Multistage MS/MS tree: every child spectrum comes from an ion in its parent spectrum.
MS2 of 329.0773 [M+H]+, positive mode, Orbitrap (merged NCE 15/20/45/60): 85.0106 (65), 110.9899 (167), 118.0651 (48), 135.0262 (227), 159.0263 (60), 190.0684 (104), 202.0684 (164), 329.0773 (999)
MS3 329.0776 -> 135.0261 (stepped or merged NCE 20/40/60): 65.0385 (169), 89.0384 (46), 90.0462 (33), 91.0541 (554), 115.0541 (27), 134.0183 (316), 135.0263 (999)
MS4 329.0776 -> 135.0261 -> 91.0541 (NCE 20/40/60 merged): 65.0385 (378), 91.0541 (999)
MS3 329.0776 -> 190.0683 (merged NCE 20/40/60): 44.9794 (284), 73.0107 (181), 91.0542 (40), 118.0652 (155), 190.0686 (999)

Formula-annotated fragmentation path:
C17H17N2OS2+ -(C6H5NOS)-> C11H12NS+
1. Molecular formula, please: C17H16N2OS2
2. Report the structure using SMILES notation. Cc1ccccc1-c1nc(C)c(CNC(=O)c2ccsc2)s1
